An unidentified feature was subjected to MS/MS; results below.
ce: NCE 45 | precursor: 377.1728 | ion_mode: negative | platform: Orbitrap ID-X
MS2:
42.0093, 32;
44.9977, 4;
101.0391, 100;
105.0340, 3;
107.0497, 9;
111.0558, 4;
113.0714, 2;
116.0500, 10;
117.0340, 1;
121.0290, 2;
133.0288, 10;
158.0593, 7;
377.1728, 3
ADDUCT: [M-H]-
FORMULA: C20H22N6O2
SMILES: O=C(OCc1ccccc1)N1CCN(C(c2ccccc2)c2nn[nH]n2)CC1
NAME: Benzyl 4-(phenyl(1H-tetrazol-5-yl)methyl)piperazine-1-carboxylate
